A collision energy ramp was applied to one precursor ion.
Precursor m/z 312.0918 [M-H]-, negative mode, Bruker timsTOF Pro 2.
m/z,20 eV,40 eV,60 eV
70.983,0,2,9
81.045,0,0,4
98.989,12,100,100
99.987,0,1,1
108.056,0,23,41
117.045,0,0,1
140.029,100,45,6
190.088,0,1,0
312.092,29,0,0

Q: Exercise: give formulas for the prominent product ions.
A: 140.029 C5H6N3S-, 108.056 C5H6N3-
Q: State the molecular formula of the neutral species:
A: C15H15N5OS
Q: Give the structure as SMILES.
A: N#Cc1ccccc1NC(=O)CCSc1nncn1C1CC1
